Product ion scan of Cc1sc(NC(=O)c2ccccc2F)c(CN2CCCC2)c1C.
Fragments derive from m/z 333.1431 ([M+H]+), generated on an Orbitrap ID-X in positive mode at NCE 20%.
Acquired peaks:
W, <5%: [333.1430 [C18H22FN2OS+]]
M, 5-30%: [72.0806 [C4H10N+], 123.0243 [C7H4FO+], 166.0321 [C8H8NOS+]]
S, >30%: [262.0697 [C14H13FNOS+]]
